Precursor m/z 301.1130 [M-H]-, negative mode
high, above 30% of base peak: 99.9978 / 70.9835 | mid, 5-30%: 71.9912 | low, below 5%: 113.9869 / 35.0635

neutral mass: 302.1201
candidate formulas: C15H18N4OS (+0.5 ppm), C14H20ClFN2O2 (+1.8 ppm), C10H13F3N8 (-4.1 ppm), C7H17ClF2N8O (+6.9 ppm), C11H18N4O6 (-7.8 ppm); 40 CHNOPSFCl formulas within 10 ppm
formula: C15H18N4OS
groups: urea, benzene ring
smiles: CC1(C)CCC(NC(=O)Nc2cnns2)c2ccccc21
instrument: Bruker timsTOF Pro 2
collision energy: 40 eV
ccs: 174.2
